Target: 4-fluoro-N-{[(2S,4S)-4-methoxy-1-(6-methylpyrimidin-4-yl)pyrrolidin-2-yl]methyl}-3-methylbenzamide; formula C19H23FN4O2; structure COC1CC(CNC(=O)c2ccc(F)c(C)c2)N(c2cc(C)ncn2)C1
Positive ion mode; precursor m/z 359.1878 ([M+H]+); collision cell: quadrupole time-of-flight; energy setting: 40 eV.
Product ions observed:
**SMALL PEAKS (<5%)** 110.072 [C5H8N3+]
**MID-SIZE PEAKS (5-30%)** 109.045 [C7H6F+],134.072 [C7H8N3+],166.098,206.130
**BIG PEAKS (>30%)** 137.041 [C8H6FO+],174.104
CCS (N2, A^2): 188.3
